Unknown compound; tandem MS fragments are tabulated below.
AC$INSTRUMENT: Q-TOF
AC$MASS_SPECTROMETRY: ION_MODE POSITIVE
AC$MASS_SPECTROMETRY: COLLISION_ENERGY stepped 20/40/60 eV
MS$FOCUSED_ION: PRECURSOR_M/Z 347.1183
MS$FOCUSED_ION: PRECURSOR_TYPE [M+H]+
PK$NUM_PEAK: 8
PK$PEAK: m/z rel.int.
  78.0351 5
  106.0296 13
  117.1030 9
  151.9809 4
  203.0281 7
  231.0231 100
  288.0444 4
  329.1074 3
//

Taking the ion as [M+H]+, the neutral mass is 347.1183 - 1.0073 = 346.1110 Da.
Of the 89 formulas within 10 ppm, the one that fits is C16H18N4O3S (+3.1 ppm, RDBE 10).
My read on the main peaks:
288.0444 C13H10N3O3S+, loss of C3H9N
231.0231 C11H7N2O2S+, loss of C5H12N2O
203.0281 C10H7N2OS+, loss of C6H12N2O2
151.9809 C6H2NO2S+, loss of C10H17N3O
117.1030 C5H13N2O+, loss of C11H6N2O2S
106.0296 C6H4NO+, loss of C10H15N3O2S
78.0351 C5H4N+, loss of C11H15N3O3S
Assign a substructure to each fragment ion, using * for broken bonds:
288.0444 *C(=O)CNC(=O)c1sccc1NC(=O)c1ccncc1
231.0231 *C(=O)c1sccc1NC(=O)c1ccncc1
203.0281 *c1sccc1NC(=O)c1ccncc1
151.9809 *C(=O)Nc1ccsc1C(*)=O
All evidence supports C16H18N4O3S with the connectivity CCCNC(=O)CNC(=O)c1sccc1NC(=O)c1ccncc1.
